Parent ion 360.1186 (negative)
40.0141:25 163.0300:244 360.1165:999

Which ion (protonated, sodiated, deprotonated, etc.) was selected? [M-H]-
Molecular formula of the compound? C18H20FN3O2S
Propose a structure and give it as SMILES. N(C(=O)c1ccc(F)cc1)c1nc(CCC(=O)NC2CCCC2)cs1
Instrument: Orbitrap ID-X
Energy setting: NCE 20%
